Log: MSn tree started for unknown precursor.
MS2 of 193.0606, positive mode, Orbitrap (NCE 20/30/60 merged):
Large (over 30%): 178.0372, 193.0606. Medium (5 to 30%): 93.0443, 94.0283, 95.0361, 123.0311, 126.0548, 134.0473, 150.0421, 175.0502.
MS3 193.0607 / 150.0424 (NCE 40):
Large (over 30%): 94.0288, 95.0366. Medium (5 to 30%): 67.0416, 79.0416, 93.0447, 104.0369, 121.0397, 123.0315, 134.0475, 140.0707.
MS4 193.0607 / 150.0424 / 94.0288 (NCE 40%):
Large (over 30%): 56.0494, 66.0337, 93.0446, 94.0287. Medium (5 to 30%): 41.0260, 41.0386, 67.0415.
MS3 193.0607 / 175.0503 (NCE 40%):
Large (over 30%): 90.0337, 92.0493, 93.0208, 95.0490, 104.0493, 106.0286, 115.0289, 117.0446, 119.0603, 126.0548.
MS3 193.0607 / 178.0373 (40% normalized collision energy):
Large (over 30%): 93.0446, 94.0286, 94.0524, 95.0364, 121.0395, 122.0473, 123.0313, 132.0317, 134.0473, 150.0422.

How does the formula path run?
C9H9N2O3+, minus C2H3O gives C7H6N2O2+
C9H9N2O3+, minus H2O gives C9H7N2O2+
C9H9N2O3+, minus CH3 gives C8H6N2O3+
Q: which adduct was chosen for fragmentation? [M+H]+
Empirical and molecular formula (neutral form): C9H8N2O3
Please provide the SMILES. COc1cccc2c(C(=O)O)cnn12
